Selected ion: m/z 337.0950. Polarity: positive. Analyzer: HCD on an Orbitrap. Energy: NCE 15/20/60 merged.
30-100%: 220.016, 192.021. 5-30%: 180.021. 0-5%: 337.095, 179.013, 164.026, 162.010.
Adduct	[M+H]+
Neutral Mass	336.0877
Candidate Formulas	C16H17ClN2O4 (+0.1 ppm), C8H21ClN4O6S (+2.1 ppm), C10H21FO9S (-3.9 ppm), C14H22ClO5P (-4.8 ppm); 46 CHNOPSFCl formulas within 5 ppm
Formula	C16H17ClN2O4
Fragments	220.016 C11H7ClNO2+; 192.021 C10H7ClNO+; 180.021 C9H7ClNO+
Smiles	O=C(O)CCCCNC(=O)COc1ccc(Cl)c2cccnc12
